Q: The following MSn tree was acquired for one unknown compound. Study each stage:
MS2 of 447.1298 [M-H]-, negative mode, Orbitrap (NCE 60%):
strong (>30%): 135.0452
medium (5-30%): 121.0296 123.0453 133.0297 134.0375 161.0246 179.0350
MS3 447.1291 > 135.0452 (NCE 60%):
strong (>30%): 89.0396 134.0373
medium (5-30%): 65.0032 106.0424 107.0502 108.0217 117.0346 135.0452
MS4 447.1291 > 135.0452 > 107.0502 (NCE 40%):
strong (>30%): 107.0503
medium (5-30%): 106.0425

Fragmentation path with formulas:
C22H23O10- -(C14H16O8)-> C8H7O2- -(CO)-> C7H7O-
1. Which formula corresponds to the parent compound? C22H24O10
2. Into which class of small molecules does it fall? Organic oxygen compounds > Organooxygen compounds > Carbohydrates and carbohydrate conjugates
3. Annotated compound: populoside
4. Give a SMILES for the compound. O=C(C=Cc1ccc(O)c(O)c1)OCc1ccccc1OC1OC(CO)C(O)C(O)C1O
5. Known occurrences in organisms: Populus ussuriensis, Populus suaveolens, Populus grandidentata
